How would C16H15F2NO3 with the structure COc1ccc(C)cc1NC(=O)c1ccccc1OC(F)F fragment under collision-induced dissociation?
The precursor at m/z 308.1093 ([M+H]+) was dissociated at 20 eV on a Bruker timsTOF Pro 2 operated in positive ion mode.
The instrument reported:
{"mz": [123.0251, 171.0260, 240.1030, 268.0979, 288.1043, 308.1102],
 "int": [0.03, 1.00, 0.05, 0.10, 0.07, 0.03],
 "assignment": ["", "C8H5F2O2+", "", "C16H14NO3+", "C16H15FNO3+", "C16H16F2NO3+"]}
